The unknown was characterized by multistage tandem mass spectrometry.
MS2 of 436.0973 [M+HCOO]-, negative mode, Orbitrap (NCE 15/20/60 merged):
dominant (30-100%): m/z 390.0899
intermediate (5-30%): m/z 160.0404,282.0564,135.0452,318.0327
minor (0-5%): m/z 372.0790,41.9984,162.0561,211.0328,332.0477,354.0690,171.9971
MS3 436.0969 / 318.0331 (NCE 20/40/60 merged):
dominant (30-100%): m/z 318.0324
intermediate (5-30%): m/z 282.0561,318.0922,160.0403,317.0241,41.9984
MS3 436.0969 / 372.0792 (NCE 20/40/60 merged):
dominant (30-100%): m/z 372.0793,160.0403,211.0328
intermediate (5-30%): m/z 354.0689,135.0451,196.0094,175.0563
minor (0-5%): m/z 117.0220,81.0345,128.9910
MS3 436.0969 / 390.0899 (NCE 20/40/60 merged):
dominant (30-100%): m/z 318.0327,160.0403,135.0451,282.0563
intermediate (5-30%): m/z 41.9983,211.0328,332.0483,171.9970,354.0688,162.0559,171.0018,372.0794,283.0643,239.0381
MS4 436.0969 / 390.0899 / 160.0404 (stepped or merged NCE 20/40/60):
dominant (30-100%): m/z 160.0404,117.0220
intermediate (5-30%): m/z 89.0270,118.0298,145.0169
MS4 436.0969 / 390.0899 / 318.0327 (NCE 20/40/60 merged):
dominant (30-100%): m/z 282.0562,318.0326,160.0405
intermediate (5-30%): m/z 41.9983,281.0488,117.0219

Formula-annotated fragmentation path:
C21H20ClFNO6-, minus C2H11FO4 gives C19H9ClNO2-
C21H20ClFNO6-, minus CH4O3 gives C20H16ClFNO3-
C21H20ClFNO6-, minus CH2O2 gives C20H18ClFNO4-, minus C11H12ClFO2 gives C9H6NO2-
C21H20ClFNO6-, minus CH2O2 gives C20H18ClFNO4-, minus CH9FO2 gives C19H9ClNO2-
1. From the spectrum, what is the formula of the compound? C20H19ClFNO4
2. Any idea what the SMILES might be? CC(=O)c1ccc2c(c1)C(NC(=O)c1ccc(F)c(Cl)c1)C(O)C(C)(C)O2
3. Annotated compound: Tonabersat
